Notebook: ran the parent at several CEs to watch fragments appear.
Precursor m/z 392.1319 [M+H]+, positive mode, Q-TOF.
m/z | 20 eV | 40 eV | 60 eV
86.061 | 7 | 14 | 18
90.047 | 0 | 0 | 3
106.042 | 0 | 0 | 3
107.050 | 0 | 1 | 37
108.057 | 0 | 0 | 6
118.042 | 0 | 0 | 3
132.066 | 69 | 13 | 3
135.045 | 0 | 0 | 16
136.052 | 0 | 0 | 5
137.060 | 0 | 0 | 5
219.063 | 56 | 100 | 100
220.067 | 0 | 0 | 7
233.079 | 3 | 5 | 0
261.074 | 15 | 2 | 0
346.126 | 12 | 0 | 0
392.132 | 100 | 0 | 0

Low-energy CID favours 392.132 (C17H21F3NO6+), whereas high-energy CID favours 219.063 (C10H10F3O2+).
Annotated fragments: 346.126 C16H19F3NO4+, 261.074 C12H12F3O3+, 219.063 C10H10F3O2+, 132.066 C5H10NO3+, 86.061 C4H8NO+. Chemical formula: C17H20F3NO6. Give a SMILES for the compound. COc1cc(CCC(=O)N2CCOC(C(=O)O)C2)ccc1OCC(F)(F)F.
